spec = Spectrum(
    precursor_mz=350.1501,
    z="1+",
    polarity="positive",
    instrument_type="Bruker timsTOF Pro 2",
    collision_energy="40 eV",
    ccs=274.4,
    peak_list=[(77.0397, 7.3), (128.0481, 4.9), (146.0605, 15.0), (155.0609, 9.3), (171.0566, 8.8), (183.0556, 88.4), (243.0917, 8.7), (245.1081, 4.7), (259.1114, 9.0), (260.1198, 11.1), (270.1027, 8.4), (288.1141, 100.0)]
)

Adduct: [M+H]+
Neutral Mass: 349.1426
Precursor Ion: C20H20N3O3+
Fragments: 288.1141 C18H14N3O+; 270.1027 C18H12N3+; 260.1198 C17H14N3+; 183.0556 C11H7N2O+; 171.0566 C10H7N2O+; 155.0609 C10H7N2+; 146.0605 C9H8NO+; 77.0397 C6H5+
Diagnostic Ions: 77.0397 = phenyl
Formula: C20H19N3O3
Rdbe: 13
Groups: amide, methoxy, benzene ring, pyrazole
Smiles: COCc1c(C(=O)Nc2ccc3c(c2)COC3)cnn1-c1ccccc1
Name: N-(1,3-dihydro-2-benzofuran-5-yl)-5-(methoxymethyl)-1-phenyl-1H-pyrazole-4-carboxamide
